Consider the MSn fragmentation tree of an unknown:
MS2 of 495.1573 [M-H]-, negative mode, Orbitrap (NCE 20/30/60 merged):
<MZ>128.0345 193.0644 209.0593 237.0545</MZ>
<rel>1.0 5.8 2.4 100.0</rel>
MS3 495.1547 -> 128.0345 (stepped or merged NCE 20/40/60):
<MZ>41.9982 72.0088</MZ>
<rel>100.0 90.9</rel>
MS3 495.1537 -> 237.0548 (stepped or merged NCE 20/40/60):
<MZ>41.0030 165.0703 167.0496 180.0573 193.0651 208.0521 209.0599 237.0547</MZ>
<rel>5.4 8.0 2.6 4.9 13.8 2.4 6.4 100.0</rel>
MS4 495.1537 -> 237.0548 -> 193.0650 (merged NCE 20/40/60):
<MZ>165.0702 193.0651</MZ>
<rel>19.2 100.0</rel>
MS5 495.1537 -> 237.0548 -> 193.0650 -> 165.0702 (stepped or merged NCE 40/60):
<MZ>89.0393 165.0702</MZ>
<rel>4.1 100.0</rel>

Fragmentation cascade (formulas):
C29H23N2O6- -(C24H17NO3)-> C5H6NO3-
C29H23N2O6- -(C14H14N2O3)-> C15H9O3- -(CO2)-> C14H9O- -(CO)-> C13H9-
Question: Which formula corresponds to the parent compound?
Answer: C29H24N2O6
Question: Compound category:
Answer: Phenylpropanoids and polyketides / Neoflavonoids
Question: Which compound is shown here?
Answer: EiM07-19711
Question: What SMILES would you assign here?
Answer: CC(Oc1ccc2c(-c3ccccc3)cc(=O)oc2c1)C(=O)NC(Cc1c[nH]c2ccccc12)C(=O)O
